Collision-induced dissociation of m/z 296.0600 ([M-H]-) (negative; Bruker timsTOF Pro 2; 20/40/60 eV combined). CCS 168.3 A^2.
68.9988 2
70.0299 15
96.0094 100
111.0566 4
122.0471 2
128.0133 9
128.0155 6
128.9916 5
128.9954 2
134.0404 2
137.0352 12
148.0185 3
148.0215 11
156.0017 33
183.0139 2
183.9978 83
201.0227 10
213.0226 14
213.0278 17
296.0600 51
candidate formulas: C8H14Cl2FN7 (+0.3 ppm), C13H13ClFN3O2 (-2.5 ppm), C9H17ClN3O4P (+9.3 ppm), C9H16F5NS2 (+9.6 ppm), C19H8FN3 (-9.9 ppm); 46 CHNOPSFCl formulas within 10 ppm
formula: C13H13ClFN3O2
fragments: 183.9978 C8H4ClFNO-; 156.0017 C7H4ClFN-; 148.0215 C8H3FNO-; 137.0352 C6H5N2O2-; 128.9916 C6H3ClF-; 128.0133 C8H2NO-; 111.0566 C5H7N2O-; 70.0299 C3H4NO-
smiles: Cc1cc(CNC(=O)NCc2ccc(F)c(Cl)c2)on1
